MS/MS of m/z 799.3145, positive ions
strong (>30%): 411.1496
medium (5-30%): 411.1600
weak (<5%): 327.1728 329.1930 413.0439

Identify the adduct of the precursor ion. [2M+Na]+. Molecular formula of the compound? C19H19F3N6. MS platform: Bruker timsTOF Pro 2. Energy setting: 40 eV.
